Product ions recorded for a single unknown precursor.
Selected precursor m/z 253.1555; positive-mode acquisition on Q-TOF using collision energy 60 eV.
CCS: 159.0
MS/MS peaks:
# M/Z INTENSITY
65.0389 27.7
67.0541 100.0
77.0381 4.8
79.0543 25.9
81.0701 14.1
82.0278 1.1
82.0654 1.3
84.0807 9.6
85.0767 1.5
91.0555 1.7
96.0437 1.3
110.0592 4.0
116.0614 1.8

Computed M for [M+H]+: 253.1555 - 1.0073 = 252.1482
Taking C13H20N2O3 from the 9 candidates at 10 ppm (+3.3 ppm error, RDBE 5).
Which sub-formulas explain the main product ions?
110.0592 C6H8NO+, loss of C7H13NO2
84.0807 C5H10N+, loss of C8H11NO3
81.0701 C6H9+, loss of C7H12N2O3
79.0543 C6H7+, loss of C7H14N2O3
77.0381 C6H5+, loss of C7H16N2O3
67.0541 C5H7+, loss of C8H14N2O3
65.0389 C5H5+, loss of C8H16N2O3
Substructures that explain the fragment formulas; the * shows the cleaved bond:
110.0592 *C(=O)N1CC2CC1C2
84.0807 *N1CC2CC1C2
81.0701 *CC(*)C1CCC1
79.0543 *CC(*)C1CCC1
Annotation: O=C(O)C(CNC(=O)N1CC2CC1C2)C1CCC1, C13H20N2O3
